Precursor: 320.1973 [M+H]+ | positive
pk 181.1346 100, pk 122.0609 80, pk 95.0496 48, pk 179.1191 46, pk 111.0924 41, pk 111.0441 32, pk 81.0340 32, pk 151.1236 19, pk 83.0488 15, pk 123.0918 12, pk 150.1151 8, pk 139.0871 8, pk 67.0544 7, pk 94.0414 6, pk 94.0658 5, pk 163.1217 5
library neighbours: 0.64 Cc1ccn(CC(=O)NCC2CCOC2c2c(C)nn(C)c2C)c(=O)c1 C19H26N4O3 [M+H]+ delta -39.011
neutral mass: 319.1896
candidate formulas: C17H25N3O3 (+1.4 ppm), C12H26ClN7O (+4.0 ppm), C15H22FN7 (-6.4 ppm); 17 CHNOPSFCl formulas within 10 ppm
formula: C17H25N3O3
fragments: 181.1346 C10H17N2O+; 179.1191 C10H15N2O+; 151.1236 C9H15N2+; 122.0609 C7H8NO+; 111.0924 C6H11N2+; 111.0441 C6H7O2+; 95.0496 C6H7O+; 81.0340 C5H5O+
smiles: c1(CO)ccc(CNCC2CCOC2c2c(C)nn(C)c2C)o1
instrument: Bruker timsTOF Pro 2
collision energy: 40 eV
ccs: 167.2
